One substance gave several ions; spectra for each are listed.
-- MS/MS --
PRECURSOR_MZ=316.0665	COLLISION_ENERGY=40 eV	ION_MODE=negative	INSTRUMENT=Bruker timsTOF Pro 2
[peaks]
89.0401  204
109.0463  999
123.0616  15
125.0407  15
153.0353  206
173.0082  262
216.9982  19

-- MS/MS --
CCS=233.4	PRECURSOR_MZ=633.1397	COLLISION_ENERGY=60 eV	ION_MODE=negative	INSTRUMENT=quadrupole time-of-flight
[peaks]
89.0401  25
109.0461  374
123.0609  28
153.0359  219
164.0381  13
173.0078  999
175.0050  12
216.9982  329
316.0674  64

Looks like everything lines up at 317.0738 from 316.0665 as [M-H]-; 317.0735 from 633.1397 as [2M-H]- neutral.
Q: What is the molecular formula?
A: C13H16FNO5S
Q: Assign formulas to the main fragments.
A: from the [2M-H]- precursor, 173.0078 C7H6FO2S-, 153.0359 C8H6FO2-, 109.0461 C7H6F-
Q: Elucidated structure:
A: CCC1(O)CN(S(=O)(=O)c2cc(C(=O)O)cc(F)c2C)C1
